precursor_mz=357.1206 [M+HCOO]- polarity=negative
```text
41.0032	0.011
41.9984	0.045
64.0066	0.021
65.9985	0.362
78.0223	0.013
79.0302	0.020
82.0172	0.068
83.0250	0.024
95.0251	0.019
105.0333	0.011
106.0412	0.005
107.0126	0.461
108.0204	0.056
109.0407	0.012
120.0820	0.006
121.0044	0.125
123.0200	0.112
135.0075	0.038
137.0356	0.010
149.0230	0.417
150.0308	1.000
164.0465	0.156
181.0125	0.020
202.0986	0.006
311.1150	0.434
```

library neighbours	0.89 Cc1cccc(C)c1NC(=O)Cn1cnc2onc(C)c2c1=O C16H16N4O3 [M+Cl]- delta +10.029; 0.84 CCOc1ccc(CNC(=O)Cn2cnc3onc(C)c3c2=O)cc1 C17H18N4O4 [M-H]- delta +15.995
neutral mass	312.1222
candidate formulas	C16H16N4O3 (+0.5 ppm), C13H23ClF2N2S (-4.7 ppm), C11H25ClN4S2 (+4.7 ppm), C15H20O7 (+4.8 ppm); 22 CHNOPSFCl formulas within 5 ppm
formula	C16H16N4O3
fragments	311.1150 C16H15N4O3-; 164.0465 C7H6N3O2-; 150.0308 C6H4N3O2-; 149.0230 C6H3N3O2-; 107.0126 C4HN3O-
diagnostic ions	41.9984 = cyanate
smiles	CCc1ccc(NC(=O)Cn2cnc3onc(C)c3c2=O)cc1
name	N-(4-ETHYLPHENYL)-2-{3-METHYL-4-OXO-4H,5H-[1,2]OXAZOLO[5,4-D]PYRIMIDIN-5-YL}ACETAMIDE
instrument	Orbitrap ID-X, MSn scans merged into one pseudo-MS2
collision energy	NCE 15/20/40/60 merged
